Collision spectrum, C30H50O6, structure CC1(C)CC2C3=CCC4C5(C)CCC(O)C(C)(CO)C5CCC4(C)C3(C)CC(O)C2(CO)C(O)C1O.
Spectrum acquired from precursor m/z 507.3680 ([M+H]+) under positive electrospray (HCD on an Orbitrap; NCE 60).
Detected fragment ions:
95.086 (64, C7H11+), 105.070 (67, C8H9+), 107.086 (59, C8H11+), 119.086 (65, C9H11+), 121.102 (53, C9H13+), 133.102 (63, C10H13+), 145.102 (100, C11H13+), 159.117 (71, C12H15+)
